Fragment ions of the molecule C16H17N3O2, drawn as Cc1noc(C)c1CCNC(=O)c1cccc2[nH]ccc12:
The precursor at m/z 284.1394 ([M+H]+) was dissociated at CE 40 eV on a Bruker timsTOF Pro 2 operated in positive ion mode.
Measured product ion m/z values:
(82.066 176) C5H8N+
(89.040 57)
(116.050 962) C8H6N+
(118.066 90) C8H8N+
(124.077 78) C7H10NO+
(144.045 999) C9H6NO+
Ion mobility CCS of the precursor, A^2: 165.5
